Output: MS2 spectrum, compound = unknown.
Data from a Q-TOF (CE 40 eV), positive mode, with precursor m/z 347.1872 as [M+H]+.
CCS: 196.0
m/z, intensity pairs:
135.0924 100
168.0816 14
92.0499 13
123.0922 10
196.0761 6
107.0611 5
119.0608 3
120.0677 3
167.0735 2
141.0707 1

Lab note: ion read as [M+H]+, so M = 347.1872 - 1.0073 = 346.1799 Da.
Mass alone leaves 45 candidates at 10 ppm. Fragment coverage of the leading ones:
C21H22N4O +1.6 ppm, 98%
C18H23FN4O2 -1.7 ppm, 98%
C19H27N2O2P -3.2 ppm, 98%
C18H26N4OS -8.1 ppm, 98%
Candidate C21H22N4O preferred (+1.6 ppm, RDBE 13); candidates such as C18H23FN4O2 achieve the same coverage only with more heteroatom kinds.
Diagnostic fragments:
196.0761 C13H10NO+, loss of C8H13N3
168.0816 C12H10N+, loss of C9H13N3O
135.0924 C8H11N2+, loss of C13H12N2O
123.0922 C7H11N2+, loss of C14H12N2O
119.0608 C7H7N2+, loss of C14H16N2O
107.0611 C6H7N2+, loss of C15H16N2O
92.0499 C6H6N+, loss of C15H17N3O
Portions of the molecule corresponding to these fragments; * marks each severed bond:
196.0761 *C(=O)c1cncc(-c2ccc(C)cc2)c1
168.0816 *c1cncc(-c2ccc(C)cc2)c1
135.0924 *Cc1ncccc1N(C)C
123.0922 *c1ncccc1N(C)C
Compound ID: N-{[3-(dimethylamino)pyridin-2-yl]methyl}-5-(4-methylphenyl)pyridine-3-carboxamide; molecular formula C21H22N4O; SMILES Cc1ccc(-c2cncc(C(=O)NCc3ncccc3N(C)C)c2)cc1
